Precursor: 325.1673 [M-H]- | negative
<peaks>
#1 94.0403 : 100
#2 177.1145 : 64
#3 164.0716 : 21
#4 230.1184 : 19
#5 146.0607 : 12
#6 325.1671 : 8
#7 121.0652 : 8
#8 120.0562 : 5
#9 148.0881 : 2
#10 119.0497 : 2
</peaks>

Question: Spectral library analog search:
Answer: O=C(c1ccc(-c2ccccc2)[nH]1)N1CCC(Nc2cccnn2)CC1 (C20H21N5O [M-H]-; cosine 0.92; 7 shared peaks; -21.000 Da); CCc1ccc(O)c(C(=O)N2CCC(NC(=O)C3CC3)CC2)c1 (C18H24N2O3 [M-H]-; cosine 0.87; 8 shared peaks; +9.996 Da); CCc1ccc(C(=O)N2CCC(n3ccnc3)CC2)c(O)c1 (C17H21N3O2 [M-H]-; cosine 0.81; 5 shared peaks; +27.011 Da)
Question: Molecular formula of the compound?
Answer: C18H22N4O2
Question: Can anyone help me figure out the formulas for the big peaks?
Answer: 177.1145 C9H13N4-; 164.0716 C9H10NO2-; 94.0403 C4H4N3-
Question: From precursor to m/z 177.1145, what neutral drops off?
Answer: C9H8O2
Question: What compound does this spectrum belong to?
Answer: 5-ethyl-2-{4-[(pyridazin-3-yl)amino]piperidine-1-carbonyl}phenol
Question: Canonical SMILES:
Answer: CCc1ccc(C(=O)N2CCC(Nc3cccnn3)CC2)c(O)c1
Question: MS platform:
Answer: Bruker timsTOF Pro 2
Question: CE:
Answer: 40 eV
Question: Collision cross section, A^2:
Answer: 204.3
